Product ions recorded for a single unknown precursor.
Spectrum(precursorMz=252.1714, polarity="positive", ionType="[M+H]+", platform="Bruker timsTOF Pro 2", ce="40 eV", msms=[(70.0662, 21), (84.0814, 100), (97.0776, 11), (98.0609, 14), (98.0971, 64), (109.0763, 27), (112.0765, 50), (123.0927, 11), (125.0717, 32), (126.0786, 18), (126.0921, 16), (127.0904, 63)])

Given [M+H]+, one obtains M = 252.1714 - 1.0073 = 251.1641 Da.
Neutral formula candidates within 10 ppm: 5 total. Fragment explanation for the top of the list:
C13H21N3O2 +3.0 ppm, 85%
C11H26NO3P -3.6 ppm, 46%
C8H22ClN7 +6.4 ppm, 43%
Peak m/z 126.0786 is consistent with C6H10N2O+, a subformula of C13H21N3O2 but not of C11H26NO3P.
C13H21N3O2 accounts for the largest share of fragment intensity and is selected (+3.0 ppm, RDBE 5).
Main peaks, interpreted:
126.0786 C6H10N2O+, loss of C7H12NO
125.0717 C6H9N2O+, loss of C7H13NO
112.0765 C6H10NO+, loss of C7H12N2O
109.0763 C6H9N2+, loss of C7H13NO2
98.0971 C6H12N+, loss of C7H10N2O2
84.0814 C5H10N+, loss of C8H12N2O2; tetrahydropyridinium (piperidine type)
70.0662 C4H8N+, loss of C9H14N2O2
Interpreted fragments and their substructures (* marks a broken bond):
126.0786 *Oc1c(C)nn(C)c1C
125.0717 *Oc1c(C)nn(C)c1C
112.0765 *C(=O)N1CCCCC1
109.0763 *c1c(C)nn(C)c1C
The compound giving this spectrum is 1-(piperidin-1-yl)-2-[(1,3,5-trimethyl-1H-pyrazol-4-yl)oxy]ethan-1-one, C13H21N3O2, SMILES Cc1nn(C)c(C)c1OCC(=O)N1CCCCC1.
